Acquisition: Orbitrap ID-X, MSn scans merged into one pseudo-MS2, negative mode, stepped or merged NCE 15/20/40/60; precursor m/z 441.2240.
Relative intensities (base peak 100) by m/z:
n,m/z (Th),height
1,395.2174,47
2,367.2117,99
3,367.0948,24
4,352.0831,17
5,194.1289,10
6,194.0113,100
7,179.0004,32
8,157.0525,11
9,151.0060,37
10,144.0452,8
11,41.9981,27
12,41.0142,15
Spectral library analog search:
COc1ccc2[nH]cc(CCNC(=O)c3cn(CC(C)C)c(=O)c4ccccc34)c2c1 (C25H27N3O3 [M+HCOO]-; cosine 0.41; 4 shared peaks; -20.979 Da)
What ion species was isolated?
[M+HCOO]-
What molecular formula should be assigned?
C21H28N6O2
Interpreted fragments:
395.2174 C21H27N6O2-, 144.0452 C9H6NO-, 41.9981 CNO-
Molecule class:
Indoles
Which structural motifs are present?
amide, methoxy, benzene ring, indole
Structure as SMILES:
COc1ccc2[nH]cc(CCNC(=O)CC3(Cn4cnnn4)CCCCC3)c2c1
